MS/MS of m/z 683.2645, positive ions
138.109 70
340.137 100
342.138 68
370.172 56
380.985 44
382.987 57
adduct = [2M+H]+
formula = C17H16FN5O2
instrument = Bruker timsTOF Pro 2
collision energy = stepped 20/40/60 eV
ccs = 252.9
